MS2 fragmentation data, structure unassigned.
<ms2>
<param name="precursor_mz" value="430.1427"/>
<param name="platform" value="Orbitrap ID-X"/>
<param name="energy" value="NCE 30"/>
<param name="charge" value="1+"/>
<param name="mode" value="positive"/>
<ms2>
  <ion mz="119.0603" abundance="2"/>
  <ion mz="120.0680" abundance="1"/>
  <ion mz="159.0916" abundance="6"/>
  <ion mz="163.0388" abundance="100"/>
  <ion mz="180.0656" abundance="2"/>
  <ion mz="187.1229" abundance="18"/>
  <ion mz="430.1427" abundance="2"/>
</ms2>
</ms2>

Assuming [M+H]+, subtracting the adduct gives 430.1427 - 1.0073 = 429.1354 Da for the neutral.
5 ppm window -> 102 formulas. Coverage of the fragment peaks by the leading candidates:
C13H19N9O8 -0.5 ppm, 100%
C21H23N3O5S -1.0 ppm, 100%
C17H19F4N7S -1.1 ppm, 100%
Candidates C21H23N3O5S and C13H19N9O8 share identical fragment coverage; final call C21H23N3O5S (-1.0 ppm, RDBE 12).
Here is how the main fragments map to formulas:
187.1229 C12H15N2+, loss of C9H9NO5S
163.0388 C9H7O3+, loss of C12H17N3O2S
159.0916 C10H11N2+, loss of C11H13NO5S
The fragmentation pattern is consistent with CN1c2ccccc2N(C2CCN(C(=O)c3cccc4c3OCCO4)CC2)S1(=O)=O, formula C21H23N3O5S.
